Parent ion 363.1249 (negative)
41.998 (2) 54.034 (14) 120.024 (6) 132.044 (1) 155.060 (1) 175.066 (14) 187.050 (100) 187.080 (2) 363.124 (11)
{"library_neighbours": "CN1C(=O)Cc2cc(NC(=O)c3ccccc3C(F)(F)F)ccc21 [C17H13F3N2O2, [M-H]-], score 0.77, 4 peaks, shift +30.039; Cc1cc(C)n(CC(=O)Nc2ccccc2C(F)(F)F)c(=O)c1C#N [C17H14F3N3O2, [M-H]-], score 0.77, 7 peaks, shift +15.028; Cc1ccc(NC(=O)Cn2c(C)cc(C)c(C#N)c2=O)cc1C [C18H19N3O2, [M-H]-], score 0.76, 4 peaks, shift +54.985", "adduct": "[M-H]-", "formula": "C20H17FN4O2", "fragments": "187.050 C10H7N2O2-, 175.066 C10H8FN2-, 54.034 C3H4N-", "diagnostic_ions": "41.998 = cyanate", "groups": "amide; lactam; benzene ring; pyrazole; aryl fluoride", "smiles": "c1(C(=O)Nc2ccc3c(c2)C(=O)NCC3)cc(-c2ccc(F)cc2)nn1C", "instrument": "Orbitrap ID-X", "collision_energy": "NCE 30%"}
